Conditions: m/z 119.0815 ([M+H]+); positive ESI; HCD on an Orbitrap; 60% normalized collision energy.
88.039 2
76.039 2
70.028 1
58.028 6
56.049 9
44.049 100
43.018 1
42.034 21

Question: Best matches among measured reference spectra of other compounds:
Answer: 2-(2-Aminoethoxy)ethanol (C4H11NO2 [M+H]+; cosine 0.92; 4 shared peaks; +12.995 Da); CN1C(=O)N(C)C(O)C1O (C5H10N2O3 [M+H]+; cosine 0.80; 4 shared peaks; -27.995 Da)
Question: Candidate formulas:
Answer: C4H10N2O2 (0.0 ppm)
Question: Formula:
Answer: C4H10N2O2
Question: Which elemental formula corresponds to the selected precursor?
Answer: C4H11N2O2+
Question: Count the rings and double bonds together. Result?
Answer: 1
Question: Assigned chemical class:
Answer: Organic acids and derivatives > Carboxylic acids and derivatives
Question: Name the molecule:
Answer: alpha-Amino-beta-methylaminopropionic acid
Question: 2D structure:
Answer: CNCC(N)C(=O)O
Question: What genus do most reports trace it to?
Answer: Cycas
